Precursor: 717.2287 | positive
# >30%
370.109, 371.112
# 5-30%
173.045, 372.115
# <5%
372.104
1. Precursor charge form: [2M+Na]+
2. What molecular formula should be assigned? C18H21NO4S
3. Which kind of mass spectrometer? Bruker timsTOF Pro 2
4. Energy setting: 60 eV
5. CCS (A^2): 257.4
